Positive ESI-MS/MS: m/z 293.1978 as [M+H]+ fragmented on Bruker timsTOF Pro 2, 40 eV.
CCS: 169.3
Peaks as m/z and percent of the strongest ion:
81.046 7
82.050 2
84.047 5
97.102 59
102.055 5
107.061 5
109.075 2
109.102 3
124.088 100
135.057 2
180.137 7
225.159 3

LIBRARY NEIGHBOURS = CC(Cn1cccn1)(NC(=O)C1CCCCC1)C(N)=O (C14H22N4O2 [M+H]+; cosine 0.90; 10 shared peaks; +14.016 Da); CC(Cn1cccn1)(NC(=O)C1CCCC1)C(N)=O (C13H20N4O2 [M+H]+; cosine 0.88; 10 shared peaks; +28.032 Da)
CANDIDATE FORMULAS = C8H24N10S (-0.3 ppm), C12H25FN4O3 (-1.9 ppm), C15H24N4O2 (+2.0 ppm), C10H25ClN8 (+5.0 ppm), C8H21FN10O (+7.3 ppm); 10 CHNOPSFCl formulas within 10 ppm
FORMULA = C15H24N4O2
SMILES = NC(=O)C(C)(Cn1cccn1)NC(=O)C1CCCCCC1
NAME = 2-(cycloheptylformamido)-2-methyl-3-(1H-pyrazol-1-yl)propanamide
